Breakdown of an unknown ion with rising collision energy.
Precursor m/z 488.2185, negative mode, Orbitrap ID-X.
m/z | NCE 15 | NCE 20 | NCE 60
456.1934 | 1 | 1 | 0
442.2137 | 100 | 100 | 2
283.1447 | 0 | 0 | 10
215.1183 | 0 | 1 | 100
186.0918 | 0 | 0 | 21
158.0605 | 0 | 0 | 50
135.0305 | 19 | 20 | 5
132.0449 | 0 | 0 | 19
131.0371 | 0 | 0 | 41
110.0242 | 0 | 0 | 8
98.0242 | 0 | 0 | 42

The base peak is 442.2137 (C27H28N3O3-) when the collision energy is low and 215.1183 (C13H15N2O-) when it is high.
adduct: [M+HCOO]-
fragments: 442.2137 C27H28N3O3-; 283.1447 C17H19N2O2-; 215.1183 C13H15N2O-; 186.0918 C12H12NO-; 158.0605 C10H8NO-; 132.0449 C8H6NO-; 131.0371 C8H5NO-; 98.0242 C4H4NO2-
formula: C27H29N3O3
smiles: O=C1Nc2ccccc2C1C1CCN(C(=O)C2CC(=O)N(c3ccc4c(c3)CCC4)C2)CC1
